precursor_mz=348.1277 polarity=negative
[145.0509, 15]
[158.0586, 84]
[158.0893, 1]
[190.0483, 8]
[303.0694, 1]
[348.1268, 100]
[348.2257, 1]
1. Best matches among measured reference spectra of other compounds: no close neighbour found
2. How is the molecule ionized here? [M-H]-
3. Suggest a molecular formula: C19H19N5S
4. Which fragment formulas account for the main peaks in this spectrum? 158.0586 C8H6N4-, 145.0509 C7H5N4-
5. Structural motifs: tertiary amine, benzene ring, pyridine, thiophene, pyrimidine
6. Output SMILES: CN(C)C(CNc1ncnc2cnccc12)c1csc2ccccc12
7. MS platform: Orbitrap ID-X
8. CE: NCE 20
